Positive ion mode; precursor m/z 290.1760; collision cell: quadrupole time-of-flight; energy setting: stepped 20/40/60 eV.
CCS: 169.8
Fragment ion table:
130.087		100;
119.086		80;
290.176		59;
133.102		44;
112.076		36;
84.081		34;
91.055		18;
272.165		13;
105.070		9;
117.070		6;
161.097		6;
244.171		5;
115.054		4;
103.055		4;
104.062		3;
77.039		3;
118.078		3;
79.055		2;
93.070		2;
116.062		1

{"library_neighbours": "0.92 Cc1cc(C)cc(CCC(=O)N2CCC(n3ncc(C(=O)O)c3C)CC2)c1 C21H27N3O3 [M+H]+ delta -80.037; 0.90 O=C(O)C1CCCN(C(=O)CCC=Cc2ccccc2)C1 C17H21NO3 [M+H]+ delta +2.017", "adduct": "[M+H]+", "formula": "C17H23NO3", "precursor_ion": "C17H24NO3+", "fragments": "133.102 C10H13+, 130.087 C6H12NO2+, 119.086 C9H11+", "smiles": "Cc1cc(C)cc(CCC(=O)N2CCCC(C(=O)O)C2)c1"}
